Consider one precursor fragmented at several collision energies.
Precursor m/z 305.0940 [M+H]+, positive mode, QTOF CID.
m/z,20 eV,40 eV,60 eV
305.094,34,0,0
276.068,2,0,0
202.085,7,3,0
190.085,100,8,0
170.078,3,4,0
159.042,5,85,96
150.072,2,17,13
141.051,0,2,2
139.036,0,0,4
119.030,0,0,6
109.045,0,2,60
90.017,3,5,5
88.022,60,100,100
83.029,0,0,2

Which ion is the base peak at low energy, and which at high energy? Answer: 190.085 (C9H11F3N+) and 88.022 (C3H6NS+), respectively.
MS2 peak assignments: 190.085 C9H11F3N+, 159.042 C8H6F3+, 150.072 C9H9FN+, 88.022 C3H6NS+. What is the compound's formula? C13H15F3N2OS. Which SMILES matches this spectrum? CN(Cc1ccccc1C(F)(F)F)C(=O)C1CSCN1.
